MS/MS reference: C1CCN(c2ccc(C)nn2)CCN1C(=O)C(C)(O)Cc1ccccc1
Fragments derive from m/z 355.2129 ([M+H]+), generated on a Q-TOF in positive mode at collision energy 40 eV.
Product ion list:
mz 117.0703 i 56
mz 122.0718 i 16
mz 135.0808 i 37
mz 136.0870 i 31
mz 145.0652 i 22
mz 150.1030 i 100
mz 193.1452 i 76
mz 219.1242 i 20
